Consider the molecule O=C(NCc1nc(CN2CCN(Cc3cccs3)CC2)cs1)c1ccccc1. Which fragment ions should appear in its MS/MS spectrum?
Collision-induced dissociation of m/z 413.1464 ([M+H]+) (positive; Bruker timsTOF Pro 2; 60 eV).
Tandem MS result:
(77.039, 4) <C6H5+>, (83.061, 7) <C4H7N2+>, (84.068, 12) <C4H8N2+>, (97.011, 100) <C5H5S+>, (99.007, 5), (105.034, 30) <C7H5O+>, (231.059, 2) <C12H11N2OS+>
Collision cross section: 189.4
